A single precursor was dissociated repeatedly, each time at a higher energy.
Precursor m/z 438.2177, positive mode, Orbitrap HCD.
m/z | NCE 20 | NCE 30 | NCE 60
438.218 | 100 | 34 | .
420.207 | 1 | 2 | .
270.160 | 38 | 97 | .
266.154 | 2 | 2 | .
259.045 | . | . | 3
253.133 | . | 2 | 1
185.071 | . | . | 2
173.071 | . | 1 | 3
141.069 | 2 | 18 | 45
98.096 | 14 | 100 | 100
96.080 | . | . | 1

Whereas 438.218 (C28H28N3O2+) is the most intense fragment under gentle conditions, 98.096 (C6H12N+) prevails under harsh ones.
ADDUCT: [M+H]+
FRAGMENTS: 270.160 C16H20N3O+; 141.069 C11H9+; 98.096 C6H12N+
FORMULA: C28H27N3O2
SMILES: O=c1ccc(-c2ccccc2)nn1CC1CCN(C(=O)Cc2cccc3ccccc23)CC1
NAME: 2-({1-[2-(naphthalen-1-yl)acetyl]piperidin-4-yl}methyl)-6-phenyl-2,3-dihydropyridazin-3-one
